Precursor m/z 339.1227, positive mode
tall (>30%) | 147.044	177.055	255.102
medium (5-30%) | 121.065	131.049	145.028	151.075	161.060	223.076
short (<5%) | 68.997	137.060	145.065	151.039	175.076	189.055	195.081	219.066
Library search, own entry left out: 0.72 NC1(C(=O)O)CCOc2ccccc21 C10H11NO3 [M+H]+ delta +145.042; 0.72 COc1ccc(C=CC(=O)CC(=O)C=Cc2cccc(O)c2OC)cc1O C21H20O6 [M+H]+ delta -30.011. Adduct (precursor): [M+H]+. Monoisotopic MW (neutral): 338.1154. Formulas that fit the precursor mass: C20H18O5 (0.0 ppm), C11H20F2N6S2 (-1.4 ppm), C15H19ClN4O3 (+2.5 ppm), C13H21ClF2N4S (+3.2 ppm); 39 CHNOPSFCl formulas within 5 ppm. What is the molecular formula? C20H18O5. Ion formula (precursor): C20H19O5+. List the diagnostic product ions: 177.055 = feruloyl acylium, 147.044 = coumaroyl acylium. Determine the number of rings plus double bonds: 12. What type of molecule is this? Diarylheptanoids / Linear diarylheptanoids. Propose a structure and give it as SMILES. COc1cc(C=CC(=O)CC(=O)C=Cc2ccc(O)cc2)ccc1O. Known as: Demethoxycurcumin. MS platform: Orbitrap ID-X. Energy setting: 30% (normalized).
